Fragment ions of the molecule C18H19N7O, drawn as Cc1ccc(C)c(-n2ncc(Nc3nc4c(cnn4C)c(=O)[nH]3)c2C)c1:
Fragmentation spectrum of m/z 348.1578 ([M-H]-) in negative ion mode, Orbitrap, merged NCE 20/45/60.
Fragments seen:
peaks <- data.frame(mass = c(41.0140, 41.9981, 79.0296, 121.0514, 163.0618, 164.0571, 171.0921, 183.0795, 198.1031, 225.1137, 294.1353, 321.1466, 348.1576),
  height = c(10, 2, 2, 4, 6, 63, 3, 10, 6, 10, 3, 7, 100),
  ion = c(NA, "CNO-", "C4H3N2-", "C5H5N4-", NA, "C6H6N5O-", "C11H11N2-", "C11H9N3-", "C12H12N3-", NA, NA, NA, "C18H18N7O-"))
